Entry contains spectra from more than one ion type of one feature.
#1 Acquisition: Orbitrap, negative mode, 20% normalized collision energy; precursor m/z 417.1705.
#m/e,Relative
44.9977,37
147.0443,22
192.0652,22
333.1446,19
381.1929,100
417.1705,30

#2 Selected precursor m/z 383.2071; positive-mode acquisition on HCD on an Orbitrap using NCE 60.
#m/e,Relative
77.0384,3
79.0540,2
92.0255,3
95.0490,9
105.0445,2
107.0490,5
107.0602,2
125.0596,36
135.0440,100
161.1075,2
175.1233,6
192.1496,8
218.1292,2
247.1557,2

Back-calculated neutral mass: 382.2011 from 417.1705 as [M+Cl]-, 382.1998 from 383.2071 as [M+H]+.
Formula	C21H26N4O3
Fragments	from the [M+Cl]- precursor, 381.1929 C21H25N4O3-
Smiles	COc1cccc(C(=O)NCC(=O)NCC2CCN(c3ccncc3)CC2)c1
